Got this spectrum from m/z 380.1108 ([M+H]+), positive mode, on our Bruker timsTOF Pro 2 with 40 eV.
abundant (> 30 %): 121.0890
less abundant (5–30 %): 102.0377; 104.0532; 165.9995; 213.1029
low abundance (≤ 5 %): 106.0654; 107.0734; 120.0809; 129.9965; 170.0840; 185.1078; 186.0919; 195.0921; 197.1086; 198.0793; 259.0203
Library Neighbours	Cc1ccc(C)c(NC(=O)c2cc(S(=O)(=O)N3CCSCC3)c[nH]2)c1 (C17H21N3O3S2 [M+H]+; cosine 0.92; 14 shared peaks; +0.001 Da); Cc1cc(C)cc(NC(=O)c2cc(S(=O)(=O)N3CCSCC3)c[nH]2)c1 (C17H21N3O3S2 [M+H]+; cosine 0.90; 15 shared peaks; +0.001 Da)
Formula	C17H21N3O3S2
Fragments	213.1029 C13H13N2O+; 165.9995 C4H8NO2S2+; 121.0890 C8H11N+
Groups	amide; sulfonamide; thioether; benzene ring
Smiles	Cc1ccc(NC(=O)c2cc(S(=O)(=O)N3CCSCC3)c[nH]2)cc1C
